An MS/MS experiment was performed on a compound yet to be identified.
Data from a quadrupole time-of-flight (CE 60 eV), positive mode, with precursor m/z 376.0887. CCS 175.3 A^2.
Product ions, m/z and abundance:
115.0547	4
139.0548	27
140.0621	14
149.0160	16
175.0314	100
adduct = [M+H]+
formula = C18H18ClN3O2S
groups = thioether, benzene ring, aryl chloride
smiles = O=c1[nH]nc(SCc2cc(Cl)cc3ccccc23)n1CC1CCCO1
